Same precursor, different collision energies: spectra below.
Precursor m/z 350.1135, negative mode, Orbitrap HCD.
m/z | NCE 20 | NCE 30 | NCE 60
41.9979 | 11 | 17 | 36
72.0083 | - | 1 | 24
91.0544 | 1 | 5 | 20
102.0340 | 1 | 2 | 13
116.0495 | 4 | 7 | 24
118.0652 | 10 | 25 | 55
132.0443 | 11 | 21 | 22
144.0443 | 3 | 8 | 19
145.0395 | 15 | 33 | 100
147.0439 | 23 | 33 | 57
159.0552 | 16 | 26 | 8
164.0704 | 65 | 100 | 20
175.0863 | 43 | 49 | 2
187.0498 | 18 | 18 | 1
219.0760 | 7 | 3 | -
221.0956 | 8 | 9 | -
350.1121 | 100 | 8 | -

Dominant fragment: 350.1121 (C19H16N3O4-) at low energy, 145.0395 (C8H5N2O-) at high energy.
Selected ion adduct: [M-H]-. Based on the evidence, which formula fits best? C19H17N3O4. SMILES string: O=C(Cn1ncc2ccccc2c1=O)NC(Cc1ccccc1)C(=O)O.
